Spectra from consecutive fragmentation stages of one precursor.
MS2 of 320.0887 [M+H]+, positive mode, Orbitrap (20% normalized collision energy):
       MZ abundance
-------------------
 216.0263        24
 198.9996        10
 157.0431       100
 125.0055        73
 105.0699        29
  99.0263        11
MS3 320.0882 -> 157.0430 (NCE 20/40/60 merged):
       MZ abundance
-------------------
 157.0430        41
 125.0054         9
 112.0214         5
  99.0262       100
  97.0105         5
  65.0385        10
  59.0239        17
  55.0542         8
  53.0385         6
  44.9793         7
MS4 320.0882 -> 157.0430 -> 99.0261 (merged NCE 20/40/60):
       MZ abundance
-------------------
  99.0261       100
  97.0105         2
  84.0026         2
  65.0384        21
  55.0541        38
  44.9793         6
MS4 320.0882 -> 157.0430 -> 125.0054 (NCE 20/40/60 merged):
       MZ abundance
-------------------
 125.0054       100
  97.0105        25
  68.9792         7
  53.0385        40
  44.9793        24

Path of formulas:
C15H18N3OS2+ -(C9H9NS)-> C6H9N2OS+ -(CH2N2O)-> C5H7S+
C15H18N3OS2+ -(C9H9NS)-> C6H9N2OS+ -(H4N2)-> C6H5OS+
Question: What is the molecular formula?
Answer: C15H17N3OS2
Question: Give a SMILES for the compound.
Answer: Cc1cc(C(=O)NNC(=S)NC(C)c2ccccc2)cs1
